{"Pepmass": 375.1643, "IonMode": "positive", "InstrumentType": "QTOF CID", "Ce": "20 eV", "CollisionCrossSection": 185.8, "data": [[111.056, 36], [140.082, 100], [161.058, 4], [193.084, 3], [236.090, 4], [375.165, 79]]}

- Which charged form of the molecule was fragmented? [M+H]+
- Deduce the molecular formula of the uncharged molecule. C16H21F3N4O3
- What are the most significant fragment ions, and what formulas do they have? 161.058 C8H8F3+; 140.082 C6H10N3O+; 111.056 C5H7N2O+
- DBE: 7
- Identify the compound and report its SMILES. C12CC(CC1NC(=O)N1CC(c3nc(C)no3)C1)C(OC)(C(F)(F)F)C2
